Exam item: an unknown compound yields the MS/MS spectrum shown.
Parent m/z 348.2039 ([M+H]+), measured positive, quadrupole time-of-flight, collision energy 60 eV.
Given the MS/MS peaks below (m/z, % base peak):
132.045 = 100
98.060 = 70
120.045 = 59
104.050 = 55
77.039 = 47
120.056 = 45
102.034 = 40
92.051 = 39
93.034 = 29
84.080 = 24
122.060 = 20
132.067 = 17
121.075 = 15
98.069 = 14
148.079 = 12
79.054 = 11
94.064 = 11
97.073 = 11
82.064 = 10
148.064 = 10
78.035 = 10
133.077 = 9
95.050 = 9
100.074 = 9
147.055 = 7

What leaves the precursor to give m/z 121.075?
C10H17N3O3
Which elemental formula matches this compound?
C17H25N5O3
How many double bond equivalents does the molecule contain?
8
What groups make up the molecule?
amide, carbamate, benzene ring
What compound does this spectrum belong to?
tert-butyl N-{2-[2-(1H-1,2,3-benzotriazol-1-yl)acetamido]-2-methylpropyl}carbamate
Predicted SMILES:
CC(C)(CNC(=O)OC(C)(C)C)NC(=O)Cn1nnc2ccccc21
